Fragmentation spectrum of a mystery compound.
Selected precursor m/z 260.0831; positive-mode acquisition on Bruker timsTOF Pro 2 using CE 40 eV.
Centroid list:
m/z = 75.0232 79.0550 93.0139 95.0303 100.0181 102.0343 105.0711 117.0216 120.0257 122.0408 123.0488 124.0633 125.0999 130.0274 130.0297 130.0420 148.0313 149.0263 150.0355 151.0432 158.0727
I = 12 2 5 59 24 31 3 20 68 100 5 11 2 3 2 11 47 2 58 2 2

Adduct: [M+H]+
Formula: C13H10FN3O2
Smiles: N#Cc1ccc(OCc2nc(C3CC3)no2)c(F)c1
